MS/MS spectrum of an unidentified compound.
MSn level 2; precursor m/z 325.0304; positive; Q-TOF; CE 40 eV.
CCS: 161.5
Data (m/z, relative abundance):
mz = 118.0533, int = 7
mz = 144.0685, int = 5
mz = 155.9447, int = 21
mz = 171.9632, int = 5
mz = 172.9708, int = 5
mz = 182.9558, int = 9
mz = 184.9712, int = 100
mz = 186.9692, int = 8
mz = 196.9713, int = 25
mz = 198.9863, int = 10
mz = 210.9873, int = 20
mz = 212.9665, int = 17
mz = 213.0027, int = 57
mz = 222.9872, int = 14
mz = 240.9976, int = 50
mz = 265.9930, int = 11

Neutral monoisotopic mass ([M+H]+): 325.0304 - 1.0073 = 324.0231 Da
Elemental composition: C12H13BrN4O2, +2.9 ppm, RDBE 8.
Explained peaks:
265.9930 C10H9BrN3O+, loss of C2H5NO
240.9976 C9H10BrN2O+, loss of C3H4N2O
222.9872 C9H8BrN2+, loss of C3H6N2O2
213.0027 C8H10BrN2+, loss of C4H4N2O2
212.9665 C7H6BrN2O+, loss of C5H8N2O
210.9873 C8H8BrN2+, loss of C4H6N2O2
196.9713 C7H6BrN2+, loss of C5H8N2O2
184.9712 C6H6BrN2+, loss of C6H8N2O2
155.9447 C5H3BrN+, loss of C7H11N3O2
Proposed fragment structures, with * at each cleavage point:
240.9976 *C1CN(c2ccc(Br)cn2)CCO1
213.0027 *CCN(C*)c1ccc(Br)cn1
212.9665 *OCCN(*)c1ccc(Br)cn1
210.9873 *CCN(C*)c1ccc(Br)cn1
Match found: C12H13BrN4O2 / Cc1nc(C2CN(c3ccc(Br)cn3)CCO2)no1
